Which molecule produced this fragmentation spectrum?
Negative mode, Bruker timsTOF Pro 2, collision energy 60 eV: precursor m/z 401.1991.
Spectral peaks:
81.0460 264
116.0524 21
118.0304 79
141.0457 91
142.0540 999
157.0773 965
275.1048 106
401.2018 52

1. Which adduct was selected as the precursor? [M-H]-
2. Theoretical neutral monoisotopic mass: 402.2056
3. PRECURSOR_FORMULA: C24H25N4O2-
4. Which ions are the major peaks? 157.0773 C10H9N2-; 142.0540 C9H6N2-; 141.0457 C9H5N2-; 118.0304 C7H4NO-; 81.0460 C4H5N2-
5. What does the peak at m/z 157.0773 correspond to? C10H9N2-
6. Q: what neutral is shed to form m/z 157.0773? C14H16N2O2
7. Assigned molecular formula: C24H26N4O2
8. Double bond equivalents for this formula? 14
9. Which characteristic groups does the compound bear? amide, benzene ring, piperidine, pyrazole
10. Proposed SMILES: Cc1ccn(-c2ccc(C(=O)Nc3ccc(C(=O)N4CCC(C)CC4)cc3)cc2)n1
